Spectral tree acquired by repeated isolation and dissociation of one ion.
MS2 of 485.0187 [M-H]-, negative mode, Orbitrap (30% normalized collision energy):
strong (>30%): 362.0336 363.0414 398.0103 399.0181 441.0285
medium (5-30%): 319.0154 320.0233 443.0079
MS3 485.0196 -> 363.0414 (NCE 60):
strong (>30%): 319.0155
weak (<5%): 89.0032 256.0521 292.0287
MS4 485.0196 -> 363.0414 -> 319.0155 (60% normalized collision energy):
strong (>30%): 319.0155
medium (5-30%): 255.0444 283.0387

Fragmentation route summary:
C24H15Cl2O7- -(C3H3ClO3)-> C21H12ClO4- -(C2H4O)-> C19H8ClO3-
{"formula": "C24H16Cl2O7", "smiles": "CC(=O)Oc1cc2c(cc1Cl)C(c1ccccc1C(=O)O)c1cc(Cl)c(OC(C)=O)cc1O2"}
